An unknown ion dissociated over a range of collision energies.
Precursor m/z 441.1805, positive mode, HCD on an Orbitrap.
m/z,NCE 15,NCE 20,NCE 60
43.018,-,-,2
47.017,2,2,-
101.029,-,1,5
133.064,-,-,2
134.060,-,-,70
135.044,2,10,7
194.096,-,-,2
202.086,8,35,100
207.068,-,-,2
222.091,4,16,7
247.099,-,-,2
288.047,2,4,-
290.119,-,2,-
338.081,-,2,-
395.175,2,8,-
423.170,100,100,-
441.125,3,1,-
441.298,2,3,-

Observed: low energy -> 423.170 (C27H23N2O3+) base peak; high energy -> 202.086 (C12H12NO2+) base peak.
ADDUCT	[M+H]+
FRAGMENTS	423.170 C27H23N2O3+; 222.091 C15H12NO+; 202.086 C12H12NO2+; 134.060 C8H8NO+
FORMULA	C27H24N2O4
SMILES	COc1ccc(-c2nc(CN3C(=O)C(O)(c4ccc(C)cc4)c4ccccc43)c(C)o2)cc1
